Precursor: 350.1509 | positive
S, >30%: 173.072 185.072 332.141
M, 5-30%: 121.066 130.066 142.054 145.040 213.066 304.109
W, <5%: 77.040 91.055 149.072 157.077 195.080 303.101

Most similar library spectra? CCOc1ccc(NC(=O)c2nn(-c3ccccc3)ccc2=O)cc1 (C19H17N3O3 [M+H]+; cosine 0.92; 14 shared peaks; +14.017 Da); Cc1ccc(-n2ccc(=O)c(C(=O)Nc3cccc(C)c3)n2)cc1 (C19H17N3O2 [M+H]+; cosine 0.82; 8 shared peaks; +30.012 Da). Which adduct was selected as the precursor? [M+H]+. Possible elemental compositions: C20H19N3O3 (+2.8 ppm), C10H17F2N9O3 (+4.0 ppm), C10H25F2N5O2S2 (+5.3 ppm), C17H20F5NO (-8.3 ppm), C10H20ClF4N7 (+9.0 ppm); 64 CHNOPSFCl formulas within 10 ppm. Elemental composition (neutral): C20H19N3O3. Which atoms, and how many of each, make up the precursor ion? C20H20N3O3+. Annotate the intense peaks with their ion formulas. 332.141 C20H18N3O2+, 304.109 C18H14N3O2+, 213.066 C12H9N2O2+, 185.072 C11H9N2O+, 173.072 C10H9N2O+, 157.077 C10H9N2+, 142.054 C9H6N2+, 121.066 C8H9O+. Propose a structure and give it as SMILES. CCOc1ccc(NC(=O)c2nn(-c3ccc(C)cc3)ccc2=O)cc1. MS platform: Bruker timsTOF Pro 2. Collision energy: 40 eV. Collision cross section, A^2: 191.3.
